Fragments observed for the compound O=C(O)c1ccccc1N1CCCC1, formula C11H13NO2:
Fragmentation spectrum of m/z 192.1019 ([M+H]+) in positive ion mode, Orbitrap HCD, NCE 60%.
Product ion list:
Abundant: 96.0442 128.0620 [C10H8+] 129.0698 [C10H9+] 154.0652 156.0809 [C11H10N+] | Less abundant: 51.0228 [C4H3+] 55.0540 [C4H7+] 77.0384 [C6H5+] 78.0336 91.0540 95.0490 [C6H7O+] 104.0493 [C7H6N+] 105.0333 [C7H5O+] 117.0572 [C8H7N+] 130.0651 [C9H8N+] 132.0444 [C8H6NO+] 145.0649 [C10H9O+] 146.0602 [C9H8NO+] 155.0732 [C11H9N+]
